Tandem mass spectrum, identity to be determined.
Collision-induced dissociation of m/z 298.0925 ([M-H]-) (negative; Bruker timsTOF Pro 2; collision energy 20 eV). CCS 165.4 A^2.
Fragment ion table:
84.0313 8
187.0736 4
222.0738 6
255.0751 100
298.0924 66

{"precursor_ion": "C12H11F3N5O-", "fragments": "187.0736 C10H10F3-; 84.0313 CH2N5-", "formula": "C12H12F3N5O", "groups": "amide; benzene ring; trifluoromethyl", "smiles": "c1c(C(CC)C(=O)Nc2nnn[nH]2)cccc1C(F)(F)F"}
